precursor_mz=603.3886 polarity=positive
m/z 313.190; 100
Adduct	[2M+Na]+
Formula	C17H26N2O2
Instrument	Bruker timsTOF Pro 2
Collision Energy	stepped 20/40/60 eV
Ccs	256.3
